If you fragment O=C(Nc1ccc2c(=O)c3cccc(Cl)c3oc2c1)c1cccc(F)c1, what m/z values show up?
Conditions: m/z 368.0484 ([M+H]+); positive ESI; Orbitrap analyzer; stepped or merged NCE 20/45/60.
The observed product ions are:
HIGH [30-100%]: [123.0238 247.0157 368.0484]
MID [5-30%]: [113.0394 212.0469 219.0207]
LOW [0-5%]: [95.0288 184.0522 122.0397 246.0317]
